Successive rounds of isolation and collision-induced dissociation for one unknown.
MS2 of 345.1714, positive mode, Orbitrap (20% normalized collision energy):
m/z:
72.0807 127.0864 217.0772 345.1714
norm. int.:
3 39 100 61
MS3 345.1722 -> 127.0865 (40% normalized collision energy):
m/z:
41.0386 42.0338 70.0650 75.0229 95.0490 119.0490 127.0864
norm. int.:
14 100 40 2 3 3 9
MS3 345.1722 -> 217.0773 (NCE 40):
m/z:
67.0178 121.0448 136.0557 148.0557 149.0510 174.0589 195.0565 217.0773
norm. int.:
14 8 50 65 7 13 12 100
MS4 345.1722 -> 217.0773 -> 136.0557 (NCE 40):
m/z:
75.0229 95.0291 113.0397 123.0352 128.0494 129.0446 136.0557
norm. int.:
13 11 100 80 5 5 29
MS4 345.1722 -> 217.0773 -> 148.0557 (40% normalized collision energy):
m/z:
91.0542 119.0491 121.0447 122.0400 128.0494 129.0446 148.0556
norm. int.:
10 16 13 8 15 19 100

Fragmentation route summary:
C18H22FN4O2+ -(C12H11FN2O)-> C6H11N2O+
C18H22FN4O2+ -(C6H12N2O)-> C12H10FN2O+
Ionization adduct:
[M+H]+
What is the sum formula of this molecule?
C18H21FN4O2
Proposed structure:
CC1CN(C(=O)c2c(C)nn(-c3ccc(F)cc3)c2C)CC(=O)N1C
